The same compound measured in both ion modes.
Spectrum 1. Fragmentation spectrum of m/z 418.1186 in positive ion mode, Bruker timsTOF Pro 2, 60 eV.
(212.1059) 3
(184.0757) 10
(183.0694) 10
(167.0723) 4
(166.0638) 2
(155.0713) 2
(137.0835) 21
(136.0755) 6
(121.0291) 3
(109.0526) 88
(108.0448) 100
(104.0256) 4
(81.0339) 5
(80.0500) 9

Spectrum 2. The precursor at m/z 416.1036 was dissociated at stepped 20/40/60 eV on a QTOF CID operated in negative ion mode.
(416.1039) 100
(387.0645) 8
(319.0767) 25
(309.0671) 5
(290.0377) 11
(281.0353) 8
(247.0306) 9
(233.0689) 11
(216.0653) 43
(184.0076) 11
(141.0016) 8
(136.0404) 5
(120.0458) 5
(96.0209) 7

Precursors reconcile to 417.1113 from 418.1186 as [M+H]+; 417.1109 from 416.1036 as [M-H]-.
What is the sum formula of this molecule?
C18H19N5O5S
Can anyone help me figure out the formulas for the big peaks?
from the [M-H]- precursor, 387.0645 C16H13N5O5S-; 319.0767 C15H15N2O4S-; 281.0353 C10H9N4O4S-; 184.0076 C7H6NO3S-; 141.0016 C6H5O2S-
State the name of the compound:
4-[(4-ethoxyphenyl)sulfamoyl]-N-[(5-oxo-4,5-dihydro-1H-1,2,4-triazol-3-yl)methyl]benzamide
Structure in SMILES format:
CCOc1ccc(NS(=O)(=O)c2ccc(C(=O)NCc3n[nH]c(=O)[nH]3)cc2)cc1
